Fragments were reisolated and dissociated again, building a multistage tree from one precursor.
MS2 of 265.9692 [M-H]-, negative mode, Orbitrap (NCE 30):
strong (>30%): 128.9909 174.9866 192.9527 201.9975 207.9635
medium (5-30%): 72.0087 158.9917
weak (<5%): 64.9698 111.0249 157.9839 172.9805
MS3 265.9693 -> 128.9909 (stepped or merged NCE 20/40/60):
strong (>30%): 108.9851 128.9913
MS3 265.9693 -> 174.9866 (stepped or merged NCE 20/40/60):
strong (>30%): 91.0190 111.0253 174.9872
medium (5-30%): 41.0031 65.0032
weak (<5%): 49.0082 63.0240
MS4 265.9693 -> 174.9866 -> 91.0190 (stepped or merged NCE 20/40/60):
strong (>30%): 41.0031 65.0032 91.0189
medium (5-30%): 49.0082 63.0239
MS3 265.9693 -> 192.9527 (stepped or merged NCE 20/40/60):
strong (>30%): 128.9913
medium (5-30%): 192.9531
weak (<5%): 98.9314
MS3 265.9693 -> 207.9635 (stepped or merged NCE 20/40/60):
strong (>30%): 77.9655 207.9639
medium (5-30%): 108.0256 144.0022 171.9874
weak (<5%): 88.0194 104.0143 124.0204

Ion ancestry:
C8H6ClFNO4S- -(C2H3NO4S)-> C6H3ClF-
C8H6ClFNO4S- -(C2H3NO2)-> C6H3ClFO2S-
C8H6ClFNO4S- -(C2H2O2)-> C6H4ClFNO2S-
Best-fit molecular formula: C8H7ClFNO4S. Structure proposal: c1c(F)ccc(S(=O)(=O)NCC(=O)O)c1Cl.
